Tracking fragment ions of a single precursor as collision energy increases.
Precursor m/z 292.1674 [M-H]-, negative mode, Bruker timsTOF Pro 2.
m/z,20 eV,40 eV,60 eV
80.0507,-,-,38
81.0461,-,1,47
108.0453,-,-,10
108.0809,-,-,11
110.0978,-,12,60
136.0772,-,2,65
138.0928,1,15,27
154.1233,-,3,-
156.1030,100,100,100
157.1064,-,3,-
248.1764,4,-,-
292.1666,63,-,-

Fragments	156.1030 C8H14NO2-; 138.0928 C8H12NO-; 136.0772 C8H10NO-; 110.0978 C7H12N-; 108.0809 C7H10N-; 108.0453 C6H6NO-; 81.0461 C4H5N2-; 80.0507 C5H6N-
Formula	C15H23N3O3
Smiles	Cn1cc(CCC(=O)N2CCCCC2CCC(=O)O)cn1
